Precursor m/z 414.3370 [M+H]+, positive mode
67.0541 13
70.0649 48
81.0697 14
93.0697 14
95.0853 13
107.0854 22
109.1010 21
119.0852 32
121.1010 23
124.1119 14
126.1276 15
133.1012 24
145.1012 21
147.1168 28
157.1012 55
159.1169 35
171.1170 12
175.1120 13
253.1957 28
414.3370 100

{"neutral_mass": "413.3294", "candidate_formulas": "C20H43N7S (-0.8 ppm), C27H43NO2 (+0.8 ppm), C17H41F2N7O2 (+1.8 ppm); 7 CHNOPSFCl formulas within 5 ppm", "formula": "C27H43NO2", "name": "solasodine", "smiles": "CC1CCC2(NC1)OC1CC3C4CC=C5CC(O)CCC5(C)C4CCC3(C)C1C2C", "reported_from": "Solanum laciniatum, Solanum aviculare, Solanum aculeatissimum and others", "instrument": "Orbitrap ID-X", "collision_energy": "merged NCE 20/60"}
